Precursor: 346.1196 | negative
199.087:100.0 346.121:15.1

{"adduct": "[M-H]-", "neutral_mass": "347.1270", "candidate_formulas": "C12H27ClFN3OS2 (+0.2 ppm), C20H17N3O3 (-0.3 ppm), C13H23ClN5O2P (-2.6 ppm), C14H18N7O2P (+2.6 ppm); 74 CHNOPSFCl formulas within 10 ppm", "formula": "C20H17N3O3", "smiles": "CN1C(=O)CCc2cc(NC(=O)c3cc(-c4ccccc4)no3)ccc21", "instrument": "Bruker timsTOF Pro 2", "collision_energy": "20 eV", "ccs": "200.3"}
